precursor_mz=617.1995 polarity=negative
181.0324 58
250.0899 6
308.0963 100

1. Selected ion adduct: [2M-H]-
2. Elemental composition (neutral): C15H19NO4S
3. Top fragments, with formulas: 308.0963 C15H18NO4S-, 250.0899 C13H16NO2S-, 181.0324 C9H9O2S-
4. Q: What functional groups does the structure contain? carboxylic acid; sulfonamide; benzene ring
5. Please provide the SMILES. O=C(O)CN(C1CCC1)S(=O)(=O)c1ccc2c(c1)CCC2
6. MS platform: Bruker timsTOF Pro 2
7. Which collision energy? 20/40/60 eV combined
8. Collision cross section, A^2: 234.5
